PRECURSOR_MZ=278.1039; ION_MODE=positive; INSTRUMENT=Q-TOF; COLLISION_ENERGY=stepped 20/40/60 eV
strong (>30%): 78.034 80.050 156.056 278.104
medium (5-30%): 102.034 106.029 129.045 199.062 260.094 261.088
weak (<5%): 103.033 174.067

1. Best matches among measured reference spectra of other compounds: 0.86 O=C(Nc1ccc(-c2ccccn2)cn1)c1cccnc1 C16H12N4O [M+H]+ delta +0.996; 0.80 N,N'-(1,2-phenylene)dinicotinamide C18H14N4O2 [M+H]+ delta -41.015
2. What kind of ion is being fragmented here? [M+H]+
3. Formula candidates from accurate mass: C15H11N5O (+1.0 ppm), C10H11F4N5 (+5.6 ppm), C14H16ClN3O (-5.7 ppm), C11H17ClFN3O2 (-9.8 ppm); 25 CHNOPSFCl formulas within 10 ppm
4. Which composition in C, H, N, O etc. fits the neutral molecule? C15H11N5O
5. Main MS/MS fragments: 260.094 C15H10N5+; 156.056 C9H6N3+; 106.029 C6H4NO+; 80.050 C5H6N+; 78.034 C5H4N+
6. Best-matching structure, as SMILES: O=C(Nc1ccc(-c2cncnc2)cn1)c1cccnc1
